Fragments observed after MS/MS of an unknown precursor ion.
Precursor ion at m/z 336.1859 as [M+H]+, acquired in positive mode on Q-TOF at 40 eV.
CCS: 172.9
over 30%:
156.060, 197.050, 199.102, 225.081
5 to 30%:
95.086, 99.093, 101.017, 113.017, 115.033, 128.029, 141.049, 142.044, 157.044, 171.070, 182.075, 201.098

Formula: C16H25N5OS
Smiles: Cc1nsc(N2CCCN(C(=O)NCC3CC=CCC3)CC2)n1
